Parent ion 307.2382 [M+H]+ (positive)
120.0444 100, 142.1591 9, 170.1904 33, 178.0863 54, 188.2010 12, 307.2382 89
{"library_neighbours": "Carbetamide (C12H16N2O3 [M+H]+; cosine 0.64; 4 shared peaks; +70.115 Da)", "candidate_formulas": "C18H30N2O2 (+0.6 ppm), C11H30N8S (-1.6 ppm), C15H31FN2O3 (-3.1 ppm), C16H35O3P (-4.8 ppm); 5 CHNOPSFCl formulas within 5 ppm", "formula": "C18H30N2O2", "fragments": "188.2010 C11H26NO+; 178.0863 C10H12NO2+; 170.1904 C11H24N+; 142.1591 C9H20N+; 120.0444 C7H6NO+", "class": "Benzoic acids and derivatives", "smiles": "CCCCN(CCCC)CCCOC(=O)c1ccc(N)cc1", "name": "butacaine", "instrument": "Orbitrap ID-X", "collision_energy": "NCE 20"}
